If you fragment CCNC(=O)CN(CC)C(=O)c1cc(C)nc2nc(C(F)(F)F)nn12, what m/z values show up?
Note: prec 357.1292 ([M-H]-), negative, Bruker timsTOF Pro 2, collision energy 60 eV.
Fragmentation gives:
peak_mz 161.008 | i 1000 / peak_mz 201.039 | i 924 | id C7H4F3N4-
peak_mz 133.002 | i 440 / peak_mz 136.013 | i 406
peak_mz 153.026 | i 298 / peak_mz 106.040 | i 273
peak_mz 133.052 | i 236 | id C6H5N4- / peak_mz 200.031 | i 227
peak_mz 199.023 | i 226 | id C7H2F3N4- / peak_mz 226.034 | i 215 | id C8H3F3N5-
peak_mz 151.023 | i 182 / peak_mz 91.030 | i 177
peak_mz 133.021 | i 143 / peak_mz 160.062 | i 68
peak_mz 113.015 | i 61 / peak_mz 106.998 | i 58
